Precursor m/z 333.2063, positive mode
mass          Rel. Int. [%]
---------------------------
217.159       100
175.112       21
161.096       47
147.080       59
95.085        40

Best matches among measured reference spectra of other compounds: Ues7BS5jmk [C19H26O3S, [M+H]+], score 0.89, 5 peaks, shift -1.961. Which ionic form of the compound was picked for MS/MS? [M+H]+. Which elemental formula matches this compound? C20H28O4. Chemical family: Prenol lipids / Sesquiterpenoids. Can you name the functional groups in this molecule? ester, ketone, alcohol. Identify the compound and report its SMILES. CC(=CCO)C(=O)OC1CCC2=CC(=O)C(=C(C)C)CC2(C)C1C. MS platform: Orbitrap ID-X. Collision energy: 30% (normalized).
